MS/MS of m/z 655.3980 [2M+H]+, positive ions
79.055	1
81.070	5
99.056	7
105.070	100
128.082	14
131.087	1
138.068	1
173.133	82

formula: C19H25N3O2
precursor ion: C38H51N6O4+
fragments: 173.133 C13H17+, 128.082 C5H10N3O+, 105.070 C8H9+
groups: amide, benzene ring
smiles: C1CCC(C(=O)NCc2nnc(CC)o2)(c2ccccc2C)CC1
instrument: Bruker timsTOF Pro 2
collision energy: 60 eV
ccs: 251.3
